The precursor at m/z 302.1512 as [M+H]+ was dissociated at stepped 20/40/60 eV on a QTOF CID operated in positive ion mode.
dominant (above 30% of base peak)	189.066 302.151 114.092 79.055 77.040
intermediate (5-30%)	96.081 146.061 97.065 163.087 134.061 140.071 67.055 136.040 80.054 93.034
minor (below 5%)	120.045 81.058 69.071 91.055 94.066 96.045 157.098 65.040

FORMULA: C16H19N3O3
SMILES: C(O)C1C2CN(C(=O)NCCc3noc4ccccc34)CC12
NAME: (1R,5S,6R)-N-[2-(1,2-benzoxazol-3-yl)ethyl]-6-(hydroxymethyl)-3-azabicyclo[3.1.0]hexane-3-carboxamide
